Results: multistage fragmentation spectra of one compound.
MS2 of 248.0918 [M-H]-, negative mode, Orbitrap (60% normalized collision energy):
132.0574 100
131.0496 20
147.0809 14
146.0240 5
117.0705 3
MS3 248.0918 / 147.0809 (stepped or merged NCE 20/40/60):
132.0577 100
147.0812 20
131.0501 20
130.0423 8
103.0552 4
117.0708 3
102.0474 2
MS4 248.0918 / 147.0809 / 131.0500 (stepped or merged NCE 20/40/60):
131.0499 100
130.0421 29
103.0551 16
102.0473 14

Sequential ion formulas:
C13H14NO4-, minus C3H3NO3 gives C10H11O-, minus CH4 gives C9H7O-
{"formula": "C13H15NO4", "smiles": "COc1cccc(C2C(C(=O)O)CC(=O)N2C)c1", "name": "2-(3-methoxyphenyl)-1-methyl-5-oxopyrrolidine-3-carboxylic acid"}
